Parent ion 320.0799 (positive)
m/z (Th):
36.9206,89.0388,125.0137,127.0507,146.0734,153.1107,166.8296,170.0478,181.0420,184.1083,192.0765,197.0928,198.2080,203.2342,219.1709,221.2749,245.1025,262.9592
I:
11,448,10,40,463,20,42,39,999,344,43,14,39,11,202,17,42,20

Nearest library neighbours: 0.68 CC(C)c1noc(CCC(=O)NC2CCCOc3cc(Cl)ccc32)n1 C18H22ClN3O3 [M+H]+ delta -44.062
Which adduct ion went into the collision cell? [M+H]+
Neutral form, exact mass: 319.0724
Molecular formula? C15H14ClN3O3
Q: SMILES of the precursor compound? O=C(NC1CCCOc2cc(Cl)ccc21)c1ccc(=O)[nH]n1
Instrument: Bruker timsTOF Pro 2
Which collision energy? 20/40/60 eV combined
Collision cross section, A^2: 258.2
